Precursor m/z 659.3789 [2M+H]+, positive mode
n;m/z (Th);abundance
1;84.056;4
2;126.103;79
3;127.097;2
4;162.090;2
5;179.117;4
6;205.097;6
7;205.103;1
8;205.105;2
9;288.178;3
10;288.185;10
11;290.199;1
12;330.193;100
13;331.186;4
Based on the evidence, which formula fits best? C17H23N5O2
Calculated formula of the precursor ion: C34H47N10O4+
Tentative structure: c1c(NC(=O)NCCc2ccc(NC(C)=O)cc2)cnn1C(C)C
Name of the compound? N-{4-[2-({[1-(propan-2-yl)-1H-pyrazol-4-yl]carbamoyl}amino)ethyl]phenyl}acetamide
Instrument: Bruker timsTOF Pro 2
Collision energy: 40 eV
Collision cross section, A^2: 256.3
